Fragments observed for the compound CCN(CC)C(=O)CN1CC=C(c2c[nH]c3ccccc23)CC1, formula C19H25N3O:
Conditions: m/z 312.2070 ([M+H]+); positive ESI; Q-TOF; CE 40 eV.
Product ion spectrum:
72.0806 18 C4H10N+
74.0963 8 C4H12N+
86.0963 100 C5H12N+
114.0919 3 C6H12NO+
117.0578 2 C8H7N+
143.1184 40 C7H15N2O+
167.0730 5 C12H9N+
182.0967 7 C13H12N+
Ion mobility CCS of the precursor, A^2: 183.7
